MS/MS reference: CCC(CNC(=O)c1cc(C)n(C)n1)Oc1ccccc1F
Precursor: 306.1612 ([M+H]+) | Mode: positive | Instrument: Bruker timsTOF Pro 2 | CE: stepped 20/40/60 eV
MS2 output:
Big peaks (> 30 %): 123.056 | Mid-size peaks (5–30 %): 140.083 / 194.129 | Small peaks (≤ 5 %): 306.161
Collision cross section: 172.0
